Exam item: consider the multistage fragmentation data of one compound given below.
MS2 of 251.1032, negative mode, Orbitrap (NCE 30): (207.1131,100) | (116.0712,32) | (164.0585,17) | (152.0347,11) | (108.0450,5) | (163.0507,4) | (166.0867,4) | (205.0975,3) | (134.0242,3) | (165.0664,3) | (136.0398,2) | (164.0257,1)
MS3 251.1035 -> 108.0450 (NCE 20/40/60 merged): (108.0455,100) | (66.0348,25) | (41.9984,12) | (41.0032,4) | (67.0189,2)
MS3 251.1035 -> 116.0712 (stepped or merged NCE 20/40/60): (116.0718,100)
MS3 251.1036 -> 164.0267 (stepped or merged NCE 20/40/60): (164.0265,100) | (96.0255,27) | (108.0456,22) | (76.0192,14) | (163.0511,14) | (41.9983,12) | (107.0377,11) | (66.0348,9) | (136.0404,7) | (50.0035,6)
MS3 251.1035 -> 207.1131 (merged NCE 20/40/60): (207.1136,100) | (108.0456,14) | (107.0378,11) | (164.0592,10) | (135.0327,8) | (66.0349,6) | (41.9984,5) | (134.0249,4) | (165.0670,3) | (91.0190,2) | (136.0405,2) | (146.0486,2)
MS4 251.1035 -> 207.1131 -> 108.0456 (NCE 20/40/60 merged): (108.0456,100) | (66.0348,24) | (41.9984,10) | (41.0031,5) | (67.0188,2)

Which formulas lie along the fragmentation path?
C12H15N2O4- -(C6H9NO3)-> C6H6NO-
C12H15N2O4- -(C7H5NO2)-> C5H10NO2-
C12H15N2O4- -(CO2)-> C11H15N2O2- -(C5H9NO)-> C6H6NO-
ADDUCT: [M-H]-
FORMULA: C12H16N2O4
SMILES: c1cc(C(=O)N(CCC)CC(=O)O)c(=O)[nH]c1C
